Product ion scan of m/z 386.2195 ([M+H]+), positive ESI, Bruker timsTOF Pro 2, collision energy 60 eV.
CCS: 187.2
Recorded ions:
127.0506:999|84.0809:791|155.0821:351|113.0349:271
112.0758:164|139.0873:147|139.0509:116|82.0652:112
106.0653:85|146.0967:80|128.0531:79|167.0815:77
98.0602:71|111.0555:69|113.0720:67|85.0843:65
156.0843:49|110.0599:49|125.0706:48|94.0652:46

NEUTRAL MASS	385.2114
FORMULA	C20H27N5O3
SMILES	CC(C)c1noc(CCNC(=O)N(C)C2CCCN(c3ccccc3)C2=O)n1
